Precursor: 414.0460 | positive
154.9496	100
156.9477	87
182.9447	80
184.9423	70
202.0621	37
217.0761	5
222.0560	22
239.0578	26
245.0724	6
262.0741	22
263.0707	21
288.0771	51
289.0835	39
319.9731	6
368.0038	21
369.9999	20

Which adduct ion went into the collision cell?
[M+H]+
Neutral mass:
413.0375
Elemental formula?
C19H16BrN3O3
Present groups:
ester; amide; benzene ring; imidazole; aryl bromide
Structure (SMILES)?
CCOC(=O)c1ccc(-n2ccnc2)c(NC(=O)c2cccc(Br)c2)c1
Instrument:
Bruker timsTOF Pro 2
Which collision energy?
60 eV
Collision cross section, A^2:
197.7
